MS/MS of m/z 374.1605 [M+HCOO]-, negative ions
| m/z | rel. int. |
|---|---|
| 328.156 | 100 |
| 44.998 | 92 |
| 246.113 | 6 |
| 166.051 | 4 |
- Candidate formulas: C19H23NO4 (-1.2 ppm), C14H26F3NO2S (-4.1 ppm), C10H22F3N7S (+4.1 ppm), C16H24FNO5 (-4.7 ppm), C12H20F5N5 (-4.8 ppm); 20 CHNOPSFCl formulas within 5 ppm
- Proposed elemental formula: C19H23NO4
- Parent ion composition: C20H24NO6-
- Product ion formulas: 328.156 C19H22NO4-; 246.113 C14H16NO3-; 166.051 C8H8NO3-
- Can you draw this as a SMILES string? Cc1ccc(C(O)CNC(=O)C2(c3ccccc3)CCOCC2)o1
- Instrument: Orbitrap ID-X
- CE: NCE 20
